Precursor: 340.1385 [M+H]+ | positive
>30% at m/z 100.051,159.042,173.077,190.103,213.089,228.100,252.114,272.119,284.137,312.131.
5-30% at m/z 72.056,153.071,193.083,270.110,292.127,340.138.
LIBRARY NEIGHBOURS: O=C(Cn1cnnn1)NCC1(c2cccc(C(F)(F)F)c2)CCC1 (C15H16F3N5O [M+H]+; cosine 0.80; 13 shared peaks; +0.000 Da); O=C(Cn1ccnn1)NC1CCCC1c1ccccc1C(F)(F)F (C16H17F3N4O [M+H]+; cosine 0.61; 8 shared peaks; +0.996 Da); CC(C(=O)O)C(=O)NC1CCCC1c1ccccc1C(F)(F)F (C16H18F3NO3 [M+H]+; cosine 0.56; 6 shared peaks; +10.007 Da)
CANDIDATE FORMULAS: C15H16F3N5O (+1.6 ppm), C14H21ClF3N3O (-3.8 ppm), C14H18FN5O4 (-9.0 ppm); 49 CHNOPSFCl formulas within 10 ppm
FORMULA: C15H16F3N5O
FRAGMENTS: 213.089 C12H12F3+; 190.103 C12H13FN+; 159.042 C8H6F3+
GROUPS: amide, benzene ring, trifluoromethyl
SMILES: O=C(Cn1cnnn1)NC1CCCC1c1ccccc1C(F)(F)F
INSTRUMENT: Bruker timsTOF Pro 2
COLLISION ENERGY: 20 eV
CCS: 175.9
